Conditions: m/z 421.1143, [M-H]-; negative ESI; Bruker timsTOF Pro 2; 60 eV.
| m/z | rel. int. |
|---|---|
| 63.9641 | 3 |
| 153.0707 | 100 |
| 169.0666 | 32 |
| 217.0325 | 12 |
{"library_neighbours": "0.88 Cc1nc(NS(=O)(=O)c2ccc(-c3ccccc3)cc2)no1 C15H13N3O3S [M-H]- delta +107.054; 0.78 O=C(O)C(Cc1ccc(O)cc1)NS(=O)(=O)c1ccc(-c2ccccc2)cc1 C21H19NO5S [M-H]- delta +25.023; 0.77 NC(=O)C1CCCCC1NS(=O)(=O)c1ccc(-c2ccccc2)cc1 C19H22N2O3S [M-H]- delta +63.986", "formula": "C22H19FN4O2S", "precursor_ion": "C22H18FN4O2S-", "fragments": "217.0325 C12H9O2S-, 153.0707 C12H9-", "smiles": "Cc1c(NS(=O)(=O)c2cccc(-c3ccccc3)c2)nnn1Cc1cccc(F)c1", "name": "N-{1-[(3-fluorophenyl)methyl]-5-methyl-1H-1,2,3-triazol-4-yl}-[1,1'-biphenyl]-3-sulfonamide"}
